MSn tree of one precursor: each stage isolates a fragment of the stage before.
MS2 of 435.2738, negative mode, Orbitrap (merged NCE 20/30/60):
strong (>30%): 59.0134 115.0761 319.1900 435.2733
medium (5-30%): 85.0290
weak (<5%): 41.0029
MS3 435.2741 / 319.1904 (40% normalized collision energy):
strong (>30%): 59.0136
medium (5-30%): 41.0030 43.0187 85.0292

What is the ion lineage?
C25H39O6-, minus C6H12O2 gives C19H27O4-
{"adduct": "[M-H]-", "formula": "C25H40O6", "name": "Simvastatin acid", "smiles": "CCC(C)(C)C(=O)OC1CC(C)C=C2C=CC(C)C(CCC(O)CC(O)CC(=O)O)C21"}
